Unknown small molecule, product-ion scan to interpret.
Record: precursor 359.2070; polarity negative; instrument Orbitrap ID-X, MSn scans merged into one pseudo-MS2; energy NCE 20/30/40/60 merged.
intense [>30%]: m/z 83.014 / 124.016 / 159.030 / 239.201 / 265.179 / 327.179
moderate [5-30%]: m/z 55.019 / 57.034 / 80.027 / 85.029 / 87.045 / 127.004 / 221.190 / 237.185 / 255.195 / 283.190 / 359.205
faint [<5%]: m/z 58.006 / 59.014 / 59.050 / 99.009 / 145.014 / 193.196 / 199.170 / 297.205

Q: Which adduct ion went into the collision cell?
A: [M-H]-
Q: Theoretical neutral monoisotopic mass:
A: 360.2148
Q: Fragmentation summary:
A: 265.179 C16H25O3-, 159.030 C6H7O5-, 83.014 C4H3O2-
Q: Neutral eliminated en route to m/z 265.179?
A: C2H6O4
Q: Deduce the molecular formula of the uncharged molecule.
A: C18H32O7
Q: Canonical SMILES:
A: CCCCCCCCCCC(C(=O)O)C(O)(CCC(=O)OC)C(=O)O
Q: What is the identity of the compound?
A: (2S,3S)-3-decyl-2-hydroxy-2-(3-methoxy-3-oxopropyl)butanedioic acid
